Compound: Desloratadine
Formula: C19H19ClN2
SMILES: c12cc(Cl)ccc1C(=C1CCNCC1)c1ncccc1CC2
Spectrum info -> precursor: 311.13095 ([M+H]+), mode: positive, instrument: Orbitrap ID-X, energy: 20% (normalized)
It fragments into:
258.12888 8
259.13648 100
282.10568 17
294.10593 33
311.13248 77
